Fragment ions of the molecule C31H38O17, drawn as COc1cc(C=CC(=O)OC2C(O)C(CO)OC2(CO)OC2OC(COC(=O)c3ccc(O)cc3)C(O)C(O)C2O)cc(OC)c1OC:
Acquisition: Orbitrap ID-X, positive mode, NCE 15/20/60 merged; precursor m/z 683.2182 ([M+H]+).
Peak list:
strong (>30%): 221.0810 [C12H13O4+] 383.1336 [C18H23O9+]
medium (5-30%): 283.0814 [C13H15O7+] 190.0623 [C11H10O3+] 121.0281 [C7H5O2+] 193.0857 [C11H13O3+] 206.0573 [C11H10O4+] 162.0673 [C10H10O2+]
weak (<5%): 191.0338 [C10H7O4+] 147.0438 [C9H7O2+] 163.0388 [C9H7O3+] 178.0622 [C10H10O3+]
